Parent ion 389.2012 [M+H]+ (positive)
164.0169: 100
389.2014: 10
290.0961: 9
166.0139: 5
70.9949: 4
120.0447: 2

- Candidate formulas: C14H27F3N4O5 (+1.5 ppm), C20H28N4O2S (+1.6 ppm), C14H31Cl2FN6O (+4.8 ppm), C16H30F2O8 (+7.9 ppm); 83 CHNOPSFCl formulas within 10 ppm
- Assigned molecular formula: C20H28N4O2S
- Fragment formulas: 290.0961 C14H16N3O2S+, 164.0169 C8H6NOS+
- Connectivity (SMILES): O=C(NC1CCCCC1)NC1CCN(Cc2cnc(-c3ccco3)s2)CC1
- Instrument: Bruker timsTOF Pro 2
- Energy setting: stepped 20/40/60 eV
- CCS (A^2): 199.2
